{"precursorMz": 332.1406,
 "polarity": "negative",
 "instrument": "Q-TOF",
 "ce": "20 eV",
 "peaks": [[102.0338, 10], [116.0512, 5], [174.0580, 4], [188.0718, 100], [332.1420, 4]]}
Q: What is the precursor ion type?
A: [M-H]-
Q: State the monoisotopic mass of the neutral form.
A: 333.1477
Q: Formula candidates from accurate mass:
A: C20H19N3O2 (+0.4 ppm), C9H21F2N5O6 (+5.7 ppm), C14H21F2N3O4 (-6.4 ppm); 47 CHNOPSFCl formulas within 10 ppm
Q: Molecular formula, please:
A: C20H19N3O2
Q: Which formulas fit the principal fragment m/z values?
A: 188.0718 C11H10NO2-; 174.0580 C10H8NO2-; 116.0512 C8H6N-; 102.0338 C7H4N-
Q: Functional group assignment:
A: amide; lactam; nitrile; benzene ring
Q: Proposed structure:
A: CN1CC(C(=O)N(C)Cc2cccc(C#N)c2)c2ccccc2C1=O
